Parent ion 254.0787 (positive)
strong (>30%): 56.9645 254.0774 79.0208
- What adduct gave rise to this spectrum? [M+Na]+
- Enter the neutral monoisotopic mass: 231.0895
- Formula: C13H13NO3
- Instrument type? Orbitrap ID-X
- Collision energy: stepped or merged NCE 20/30/60
